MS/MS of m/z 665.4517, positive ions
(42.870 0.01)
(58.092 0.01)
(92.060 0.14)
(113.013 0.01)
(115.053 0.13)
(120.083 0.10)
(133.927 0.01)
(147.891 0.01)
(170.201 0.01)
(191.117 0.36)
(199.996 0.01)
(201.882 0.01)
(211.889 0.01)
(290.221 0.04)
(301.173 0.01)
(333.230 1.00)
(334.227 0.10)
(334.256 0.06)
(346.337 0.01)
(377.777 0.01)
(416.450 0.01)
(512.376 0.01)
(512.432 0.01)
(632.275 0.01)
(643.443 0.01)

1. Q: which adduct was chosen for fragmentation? [2M+H]+
2. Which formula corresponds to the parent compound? C18H28N4O2
3. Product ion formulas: 333.230 C18H29N4O2+; 290.221 C17H28N3O+; 191.117 C11H15N2O+; 120.083 C8H10N+; 115.053 C9H7+; 92.060 C7H8+
4. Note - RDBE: 7
5. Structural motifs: amide, tertiary amine, urea, benzene ring
6. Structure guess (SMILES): CC(NC(N)=O)C(=O)NCc1ccc(CN2CCCCCC2)cc1
7. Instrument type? Bruker timsTOF Pro 2
8. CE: 20/40/60 eV combined
9. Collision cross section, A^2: 254.3
